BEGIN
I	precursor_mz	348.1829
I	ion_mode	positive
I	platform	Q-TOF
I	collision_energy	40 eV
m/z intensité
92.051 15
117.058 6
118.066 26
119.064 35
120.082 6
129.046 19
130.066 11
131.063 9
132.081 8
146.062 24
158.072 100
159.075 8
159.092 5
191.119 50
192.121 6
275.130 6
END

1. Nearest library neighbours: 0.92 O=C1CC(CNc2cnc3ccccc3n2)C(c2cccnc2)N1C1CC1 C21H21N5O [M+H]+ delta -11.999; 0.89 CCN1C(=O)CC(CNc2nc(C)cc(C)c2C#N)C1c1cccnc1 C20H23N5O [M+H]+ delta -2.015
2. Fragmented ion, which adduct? [M+H]+
3. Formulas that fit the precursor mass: C20H21N5O (+2.9 ppm), C14H23F2N5O3 (-3.7 ppm), C12H25N7O3S (+4.8 ppm), C14H26ClN5O3 (+9.2 ppm); 38 CHNOPSFCl formulas within 10 ppm
4. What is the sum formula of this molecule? C20H21N5O
5. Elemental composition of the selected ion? C20H22N5O+
6. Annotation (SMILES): CCN1C(=O)CC(CNc2cnc3ccccc3n2)C1c1cccnc1
